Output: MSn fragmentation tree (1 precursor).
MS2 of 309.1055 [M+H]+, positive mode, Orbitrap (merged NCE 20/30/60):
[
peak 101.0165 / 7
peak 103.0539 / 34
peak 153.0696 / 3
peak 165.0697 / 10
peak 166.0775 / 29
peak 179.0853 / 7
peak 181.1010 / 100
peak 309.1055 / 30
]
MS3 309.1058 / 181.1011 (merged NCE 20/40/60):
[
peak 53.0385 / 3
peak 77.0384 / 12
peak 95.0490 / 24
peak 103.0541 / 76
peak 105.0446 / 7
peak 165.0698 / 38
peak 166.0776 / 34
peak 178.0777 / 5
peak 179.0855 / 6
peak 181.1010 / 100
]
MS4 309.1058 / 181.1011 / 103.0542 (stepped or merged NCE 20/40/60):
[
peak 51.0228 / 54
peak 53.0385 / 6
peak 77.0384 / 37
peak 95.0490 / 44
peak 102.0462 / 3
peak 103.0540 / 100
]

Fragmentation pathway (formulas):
C18H17N2OS+, minus C4H4N2OS gives C14H13+, minus C6H6 gives C8H7+
Give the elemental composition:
C18H16N2OS
Elucidated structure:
CC(C(=O)Nc1nccs1)(c1ccccc1)c1ccccc1
Name:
2,2-diphenyl-N-(1,3-thiazol-2-yl)propanamide
